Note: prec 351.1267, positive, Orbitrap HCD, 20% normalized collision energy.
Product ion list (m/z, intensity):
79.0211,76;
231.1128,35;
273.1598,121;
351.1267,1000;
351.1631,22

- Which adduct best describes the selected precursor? [M+H]+
- Determine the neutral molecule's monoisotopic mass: 350.1201
- Formula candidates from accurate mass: C13H25F3O3S2 (-0.9 ppm), C19H18N4OS (-2.0 ppm), C20H24Cl2O (-2.8 ppm), C13H23ClF4N2S (-3.5 ppm); 44 CHNOPSFCl formulas within 5 ppm
- Top-ranked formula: C19H18N4OS
- Which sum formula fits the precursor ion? C19H19N4OS+
- Can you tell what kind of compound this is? Organoheterocyclic compounds / Imidazopyridines
- Does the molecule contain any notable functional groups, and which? aniline nitrogen; benzene ring; pyridine; imidazole; thiazole
- Any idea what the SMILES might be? Cc1nc2ccccn2c1-c1csc(Nc2ccc(OCC)cc2)n1
